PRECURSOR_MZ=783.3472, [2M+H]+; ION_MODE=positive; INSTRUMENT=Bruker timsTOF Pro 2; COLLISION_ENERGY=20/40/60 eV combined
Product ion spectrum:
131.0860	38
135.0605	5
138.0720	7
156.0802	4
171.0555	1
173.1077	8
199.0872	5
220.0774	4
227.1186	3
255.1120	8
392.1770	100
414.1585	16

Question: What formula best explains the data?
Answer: C23H22FN3O2
Question: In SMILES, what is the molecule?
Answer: CN1C(=O)CC(c2nc(C3CCCc4ccccc43)no2)C1c1ccc(F)cc1
